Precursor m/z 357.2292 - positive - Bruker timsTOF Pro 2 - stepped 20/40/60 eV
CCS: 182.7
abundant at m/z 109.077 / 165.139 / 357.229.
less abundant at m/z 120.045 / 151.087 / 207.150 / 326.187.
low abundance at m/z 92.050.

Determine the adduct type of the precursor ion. [M+H]+
Neutral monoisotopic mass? 356.2212
Possible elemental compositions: C20H28N4O2 (+2.0 ppm), C16H33FO7 (+2.5 ppm), C19H33ClN2O2 (-3.2 ppm), C20H33FO2S (+9.5 ppm); 35 CHNOPSFCl formulas within 10 ppm
Which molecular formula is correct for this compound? C20H28N4O2
Determine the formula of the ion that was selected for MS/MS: C20H29N4O2+
Major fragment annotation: 326.187 C19H24N3O2+, 207.150 C12H19N2O+, 165.139 C10H17N2+, 120.045 C7H6NO+, 109.077 C6H9N2+
Neutral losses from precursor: CH5N (methylamine) to 326.187
Molecular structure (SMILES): CNC(=O)c1ccccc1NC(=O)CCc1c(C)nn(CC(C)C)c1C
Proper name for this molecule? 2-{3-[3,5-dimethyl-1-(2-methylpropyl)-1H-pyrazol-4-yl]propanamido}-N-methylbenzamide
